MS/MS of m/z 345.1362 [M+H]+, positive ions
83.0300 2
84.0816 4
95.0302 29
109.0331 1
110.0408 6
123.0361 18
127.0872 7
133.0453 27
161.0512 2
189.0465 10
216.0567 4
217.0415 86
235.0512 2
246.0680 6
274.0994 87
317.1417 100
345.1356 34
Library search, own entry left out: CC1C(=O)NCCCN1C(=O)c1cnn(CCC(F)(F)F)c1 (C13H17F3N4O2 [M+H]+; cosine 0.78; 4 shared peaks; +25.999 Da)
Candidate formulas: C17H17FN4O3 (+1.3 ppm), C9H18F6N4O3 (+1.8 ppm), C9H24N6O4S2 (-3.3 ppm), C12H18ClFN8O (+3.8 ppm), C15H27Cl2FO3 (-9.3 ppm); 73 CHNOPSFCl formulas within 10 ppm
What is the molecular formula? C17H17FN4O3
Annotated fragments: 317.1417 C16H18FN4O2+, 274.0994 C14H13FN3O2+, 217.0415 C11H6FN2O2+, 189.0465 C10H6FN2O+, 95.0302 C6H4F+
Structure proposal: CC1C(=O)NCCCN1C(=O)c1ccc(=O)n(-c2ccc(F)cc2)n1
Instrument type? Bruker timsTOF Pro 2
Which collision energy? stepped 20/40/60 eV
Collision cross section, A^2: 177.2
